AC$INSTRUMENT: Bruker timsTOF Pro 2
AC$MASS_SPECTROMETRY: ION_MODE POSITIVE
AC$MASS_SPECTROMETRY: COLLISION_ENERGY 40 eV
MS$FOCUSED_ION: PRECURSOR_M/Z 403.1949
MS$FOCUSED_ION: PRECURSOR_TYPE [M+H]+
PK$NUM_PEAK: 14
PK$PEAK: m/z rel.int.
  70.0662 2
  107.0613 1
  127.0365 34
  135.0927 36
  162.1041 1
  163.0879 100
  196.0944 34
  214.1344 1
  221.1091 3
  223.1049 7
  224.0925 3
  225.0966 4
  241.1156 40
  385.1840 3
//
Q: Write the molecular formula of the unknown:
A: C21H24F2N4O2
Q: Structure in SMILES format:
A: O=C(Cc1n[nH]c2c1CCCC2)NC1CCCN(Cc2ccc(F)cc2F)C1=O
